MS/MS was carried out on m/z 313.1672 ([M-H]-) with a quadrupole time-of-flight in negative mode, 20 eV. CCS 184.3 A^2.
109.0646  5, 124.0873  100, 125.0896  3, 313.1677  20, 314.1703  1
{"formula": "C17H22N4O2", "fragments": "124.0873 C6H10N3-; 109.0646 C7H9O-", "smiles": "CCc1cc(NC(=O)NC2CCOC2c2ccccc2)n(C)n1"}
